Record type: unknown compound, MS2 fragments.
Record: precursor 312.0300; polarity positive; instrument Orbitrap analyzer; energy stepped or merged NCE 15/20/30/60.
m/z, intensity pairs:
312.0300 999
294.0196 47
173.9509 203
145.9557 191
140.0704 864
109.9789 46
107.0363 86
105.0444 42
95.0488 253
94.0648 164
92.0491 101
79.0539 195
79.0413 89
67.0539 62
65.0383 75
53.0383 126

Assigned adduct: [M+H]+. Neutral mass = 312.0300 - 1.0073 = 311.0227 Da.
Entry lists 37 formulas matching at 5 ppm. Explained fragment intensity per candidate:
C12H11ClN3O3P +0.2 ppm, 100%
C13H11Cl2N3O2 -0.3 ppm, 100%
C9H12ClFN3O4P -3.5 ppm, 100%
C10H12Cl2FN3O3 -4.0 ppm, 100%
Fragment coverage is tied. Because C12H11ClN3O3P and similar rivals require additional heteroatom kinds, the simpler C13H11Cl2N3O2 is chosen (-0.3 ppm; RDBE 9).
Subformula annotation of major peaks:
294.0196 C13H10Cl2N3O+, loss of water (H2O)
173.9509 C6H2Cl2NO+, loss of C7H10N2O
145.9557 C5H2Cl2N+, loss of C8H10N2O2
109.9789 C5HClN+, loss of C8H11ClN2O2
105.0444 C6H5N2+, loss of C7H7Cl2NO2
94.0648 C6H8N+, loss of C7H4Cl2N2O2
92.0491 C6H6N+, loss of C7H6Cl2N2O2
79.0413 C5H5N+, loss of C8H7Cl2N2O2
These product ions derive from COc1cccc(CNC(=O)c2c(Cl)cncc2Cl)n1, molecular formula C13H11Cl2N3O2.
